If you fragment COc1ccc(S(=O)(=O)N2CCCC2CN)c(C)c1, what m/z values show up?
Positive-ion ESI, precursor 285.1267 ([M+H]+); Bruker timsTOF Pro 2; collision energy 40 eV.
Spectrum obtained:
	121.065   1000 <C8H9O+>
	91.055   248 <C7H7+>
	137.060   186
	77.040   98 <C6H5+>
	185.028   83 <C8H9O3S+>
	84.082   42 <C5H10N+>
	106.042   40 <C7H6O+>
	78.048   32 <C6H6+>
